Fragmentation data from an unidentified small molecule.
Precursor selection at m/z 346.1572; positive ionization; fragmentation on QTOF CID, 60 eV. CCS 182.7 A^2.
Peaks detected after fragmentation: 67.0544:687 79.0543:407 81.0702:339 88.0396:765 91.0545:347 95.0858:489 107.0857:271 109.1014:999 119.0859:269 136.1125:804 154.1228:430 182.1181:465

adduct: [M+H]+
formula: C18H20FN3O3
smiles: O=C(O)C1CC2CCCCC2N1Cc1nc(-c2ccc(F)cc2)no1
